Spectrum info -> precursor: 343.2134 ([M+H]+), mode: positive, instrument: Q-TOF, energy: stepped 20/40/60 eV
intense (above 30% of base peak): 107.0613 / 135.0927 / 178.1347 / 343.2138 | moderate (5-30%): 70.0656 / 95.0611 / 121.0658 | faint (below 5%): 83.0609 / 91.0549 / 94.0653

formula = C19H26N4O2
smiles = COc1cccc(CNC(=O)CN2CCC(c3cnn(C)c3)CC2)c1
